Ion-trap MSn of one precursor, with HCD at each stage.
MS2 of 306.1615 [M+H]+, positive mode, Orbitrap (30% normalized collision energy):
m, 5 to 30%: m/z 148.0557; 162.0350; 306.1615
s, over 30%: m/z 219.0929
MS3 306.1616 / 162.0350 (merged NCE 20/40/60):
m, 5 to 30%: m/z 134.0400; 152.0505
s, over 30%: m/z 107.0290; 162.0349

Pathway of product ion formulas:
C16H21FN3O2+, minus C7H16N2O gives C9H5FNO+
{"formula": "C16H20FN3O2", "name": "5-fluoro-N-(3-morpholin-4-ylpropyl)-1H-indole-2-carboxamide", "smiles": "O=C(NCCCN1CCOCC1)c1cc2cc(F)ccc2[nH]1"}
